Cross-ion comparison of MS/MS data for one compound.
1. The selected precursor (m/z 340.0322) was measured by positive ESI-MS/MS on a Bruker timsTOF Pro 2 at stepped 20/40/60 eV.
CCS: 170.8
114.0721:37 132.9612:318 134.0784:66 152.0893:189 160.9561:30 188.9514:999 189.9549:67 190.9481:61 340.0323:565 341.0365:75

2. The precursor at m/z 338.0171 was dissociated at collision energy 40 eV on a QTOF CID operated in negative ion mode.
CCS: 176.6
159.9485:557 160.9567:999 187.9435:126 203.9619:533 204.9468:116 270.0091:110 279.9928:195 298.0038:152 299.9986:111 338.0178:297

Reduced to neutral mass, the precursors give 339.0249 from 340.0322 as [M+H]+, 339.0244 from 338.0171 as [M-H]-.
1. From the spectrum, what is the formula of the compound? C13H13Cl2F2NO3
2. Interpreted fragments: from the [M+H]+ precursor, 152.0893 C6H12F2NO+; 134.0784 C6H10F2N+; 114.0721 C6H9FN+
3. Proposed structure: O=C(c1cc(Cl)cc(Cl)c1O)N1CCC(O)(C(F)F)CC1
